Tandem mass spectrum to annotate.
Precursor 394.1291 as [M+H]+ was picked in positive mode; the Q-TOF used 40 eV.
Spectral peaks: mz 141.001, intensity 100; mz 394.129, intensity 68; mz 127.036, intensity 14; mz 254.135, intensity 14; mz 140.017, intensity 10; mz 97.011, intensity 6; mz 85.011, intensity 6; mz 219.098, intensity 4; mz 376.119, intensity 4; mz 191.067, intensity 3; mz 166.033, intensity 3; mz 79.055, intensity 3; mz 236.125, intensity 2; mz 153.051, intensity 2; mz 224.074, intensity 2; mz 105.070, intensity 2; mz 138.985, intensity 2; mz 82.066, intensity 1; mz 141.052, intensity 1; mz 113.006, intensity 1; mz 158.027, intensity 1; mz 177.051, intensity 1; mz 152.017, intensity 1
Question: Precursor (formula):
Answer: C20H22F2NO3S+
Question: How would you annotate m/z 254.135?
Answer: C14H18F2NO+
Question: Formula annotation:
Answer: C20H21F2NO3S
Question: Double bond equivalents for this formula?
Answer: 10
Question: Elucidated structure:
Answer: O=C(O)c1sccc1CN1C2CCC1CC(O)(Cc1ccc(F)cc1F)C2
